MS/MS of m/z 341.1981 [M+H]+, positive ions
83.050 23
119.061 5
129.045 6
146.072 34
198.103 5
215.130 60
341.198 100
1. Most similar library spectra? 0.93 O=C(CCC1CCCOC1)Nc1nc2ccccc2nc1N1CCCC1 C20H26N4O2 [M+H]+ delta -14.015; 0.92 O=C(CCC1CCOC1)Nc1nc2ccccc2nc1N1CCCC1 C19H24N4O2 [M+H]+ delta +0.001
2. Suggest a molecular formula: C19H24N4O2
3. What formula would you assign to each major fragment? 215.130 C12H15N4+; 146.072 C8H8N3+; 83.050 C5H7O+
4. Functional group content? amide, benzene ring, pyrrolidine
5. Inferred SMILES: O=C(CC1CCOCC1)Nc1nc2ccccc2nc1N1CCCC1
6. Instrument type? Bruker timsTOF Pro 2
7. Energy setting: stepped 20/40/60 eV
8. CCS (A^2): 188.1
